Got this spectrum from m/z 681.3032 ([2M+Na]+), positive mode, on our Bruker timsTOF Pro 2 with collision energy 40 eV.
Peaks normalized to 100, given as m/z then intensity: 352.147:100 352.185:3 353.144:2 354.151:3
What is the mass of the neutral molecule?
329.1562
Deduce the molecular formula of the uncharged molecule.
C18H23N3OS
DBE:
9
